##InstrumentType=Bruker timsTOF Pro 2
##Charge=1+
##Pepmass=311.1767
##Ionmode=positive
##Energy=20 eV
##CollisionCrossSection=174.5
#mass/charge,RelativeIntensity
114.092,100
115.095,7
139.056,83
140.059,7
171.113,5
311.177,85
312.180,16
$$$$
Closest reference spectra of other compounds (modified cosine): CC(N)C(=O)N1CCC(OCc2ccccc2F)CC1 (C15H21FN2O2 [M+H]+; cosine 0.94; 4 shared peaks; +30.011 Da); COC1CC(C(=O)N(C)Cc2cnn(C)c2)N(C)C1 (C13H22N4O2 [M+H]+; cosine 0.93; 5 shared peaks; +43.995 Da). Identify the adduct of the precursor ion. [M+H]+. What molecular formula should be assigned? C16H23FN2O3. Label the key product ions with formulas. 171.113 C8H15N2O2+, 139.056 C8H8FO+, 114.092 C6H12NO+. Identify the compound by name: N-[(3-fluoro-4-methoxyphenyl)methyl]-N-methyl-2-[(3S)-3-methylmorpholin-4-yl]acetamide. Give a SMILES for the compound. COc1ccc(CN(C)C(=O)CN2CCOCC2C)cc1F.
